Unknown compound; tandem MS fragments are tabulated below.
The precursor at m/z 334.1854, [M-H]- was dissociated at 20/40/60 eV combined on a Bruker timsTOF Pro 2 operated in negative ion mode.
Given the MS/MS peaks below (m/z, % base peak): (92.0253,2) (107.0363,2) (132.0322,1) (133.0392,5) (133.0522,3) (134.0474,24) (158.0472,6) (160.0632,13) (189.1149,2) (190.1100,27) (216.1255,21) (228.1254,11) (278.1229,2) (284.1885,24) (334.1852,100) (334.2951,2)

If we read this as [M-H]-, the neutral should be 334.1854 + 1.0073 = 335.1927 Da.
Mass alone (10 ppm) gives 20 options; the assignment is C17H23F2N5, error +1.6 ppm, RDBE 8.
The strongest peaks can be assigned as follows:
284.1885 C16H22N5-, loss of CF2
228.1254 C12H14N5-, loss of C5H8F2
216.1255 C11H14N5-, loss of C6H8F2
190.1100 C9H12N5-, loss of C8H10F2
160.0632 C7H6N5-, loss of C10H16F2
158.0472 C7H4N5-, loss of C10H18F2
134.0474 C5H4N5-, loss of C12H18F2
133.0392 C5H3N5-, loss of C12H19F2
Identification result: 1-tert-butyl-N-{1,1-difluorospiro[2.5]octan-6-yl}-1H-pyrazolo[3,4-d]pyrimidin-4-amine (C17H23F2N5) with SMILES CC(C)(C)n1ncc2c(NC3CCC4(CC3)CC4(F)F)ncnc21.
